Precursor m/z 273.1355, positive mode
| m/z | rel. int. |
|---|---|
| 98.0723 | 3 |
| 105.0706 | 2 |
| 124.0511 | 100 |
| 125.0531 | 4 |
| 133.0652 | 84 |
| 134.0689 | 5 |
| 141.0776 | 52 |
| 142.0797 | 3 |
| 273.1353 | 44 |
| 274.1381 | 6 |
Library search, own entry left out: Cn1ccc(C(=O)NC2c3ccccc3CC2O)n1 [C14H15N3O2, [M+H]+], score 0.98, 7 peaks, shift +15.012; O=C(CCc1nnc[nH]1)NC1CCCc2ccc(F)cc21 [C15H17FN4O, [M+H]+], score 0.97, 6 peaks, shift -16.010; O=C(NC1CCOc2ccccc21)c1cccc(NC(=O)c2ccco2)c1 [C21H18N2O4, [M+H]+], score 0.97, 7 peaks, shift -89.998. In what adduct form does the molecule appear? [M+H]+. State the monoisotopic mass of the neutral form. 272.1273. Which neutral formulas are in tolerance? C6H18ClFN8O (+2.2 ppm), C14H16N4O2 (+3.3 ppm), C9H17ClN8 (+6.4 ppm), C9H22FN2O4P (-7.0 ppm); 19 CHNOPSFCl formulas within 10 ppm. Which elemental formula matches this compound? C14H16N4O2. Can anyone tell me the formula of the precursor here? C14H17N4O2+. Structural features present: phenol, urea, benzene ring, pyrazole. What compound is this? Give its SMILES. Cn1cc(NC(=O)NC2CCc3c(O)cccc32)cn1. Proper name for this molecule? 1-(4-hydroxy-2,3-dihydro-1H-inden-1-yl)-3-(1-methyl-1H-pyrazol-4-yl)urea. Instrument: Bruker timsTOF Pro 2. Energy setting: 20 eV. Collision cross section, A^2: 169.5.
